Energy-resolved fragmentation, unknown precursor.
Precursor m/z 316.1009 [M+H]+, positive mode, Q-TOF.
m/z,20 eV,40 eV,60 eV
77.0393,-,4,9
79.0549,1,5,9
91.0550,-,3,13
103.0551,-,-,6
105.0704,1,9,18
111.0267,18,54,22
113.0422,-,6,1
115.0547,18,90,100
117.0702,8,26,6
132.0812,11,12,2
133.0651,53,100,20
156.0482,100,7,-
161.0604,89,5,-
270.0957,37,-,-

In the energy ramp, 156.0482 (C7H10NOS+) starts as the base peak and 115.0547 (C9H7+) ends as it.
Question: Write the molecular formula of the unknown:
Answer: C17H17NO3S
Question: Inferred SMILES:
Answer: CC(C(=O)NC1CC(C(=O)O)c2ccccc21)c1cccs1
